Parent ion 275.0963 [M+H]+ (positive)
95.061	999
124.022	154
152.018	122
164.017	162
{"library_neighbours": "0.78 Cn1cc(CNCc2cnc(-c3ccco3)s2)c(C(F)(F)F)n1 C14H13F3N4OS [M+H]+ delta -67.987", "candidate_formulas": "C13H14N4OS (+0.7 ppm), C11H16FN2O3P (+2.8 ppm), C10H12F6N2 (-5.3 ppm), C12H18O5S (+5.6 ppm); 31 CHNOPSFCl formulas within 10 ppm", "formula": "C13H14N4OS", "precursor_ion": "C13H15N4OS+", "fragments": "164.017 C8H6NOS+, 152.018 C7H6NOS+, 124.022 C6H6NS+, 95.061 C5H7N2+", "groups": "secondary amine; furan; pyrazole; thiazole", "smiles": "Cn1cc(CNCc2cnc(-c3ccco3)s2)cn1", "instrument": "Bruker timsTOF Pro 2", "collision_energy": "40 eV", "ccs": "160.0"}
